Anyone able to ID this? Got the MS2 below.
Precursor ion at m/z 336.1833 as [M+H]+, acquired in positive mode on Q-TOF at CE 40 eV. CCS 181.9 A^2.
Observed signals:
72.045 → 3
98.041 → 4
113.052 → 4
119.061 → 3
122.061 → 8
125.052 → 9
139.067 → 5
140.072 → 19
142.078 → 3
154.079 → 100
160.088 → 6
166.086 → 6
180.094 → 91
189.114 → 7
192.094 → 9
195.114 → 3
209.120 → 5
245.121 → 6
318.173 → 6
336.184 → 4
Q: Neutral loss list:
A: H2O (water) to 318.173
Q: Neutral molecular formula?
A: C16H22FN5O2
Q: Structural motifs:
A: amide, lactam, pyrimidine, aryl fluoride
Q: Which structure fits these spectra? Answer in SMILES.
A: Cc1nc(C)c(F)c(N2CC(N3CC(C(=O)N(C)C)CC3=O)C2)n1
